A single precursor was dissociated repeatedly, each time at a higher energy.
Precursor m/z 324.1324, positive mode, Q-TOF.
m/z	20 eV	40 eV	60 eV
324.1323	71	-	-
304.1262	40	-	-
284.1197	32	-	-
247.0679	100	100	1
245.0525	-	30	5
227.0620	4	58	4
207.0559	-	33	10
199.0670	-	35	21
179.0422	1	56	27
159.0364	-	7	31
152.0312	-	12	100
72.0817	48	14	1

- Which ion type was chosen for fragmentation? [M+H]+
- Assigned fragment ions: 304.1262 C16H16F2N3O+; 284.1197 C16H15FN3O+; 247.0679 C13H9F2N2O+; 245.0525 C13H7F2N2O+; 227.0620 C13H8FN2O+; 207.0559 C13H7N2O+; 199.0670 C12H8FN2+; 72.0817 C4H10N+
- What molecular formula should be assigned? C16H16F3N3O
- Propose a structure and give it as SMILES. N#Cc1cc(NCC2CC(=O)N(C3CC3)C2)ccc1C(F)(F)F
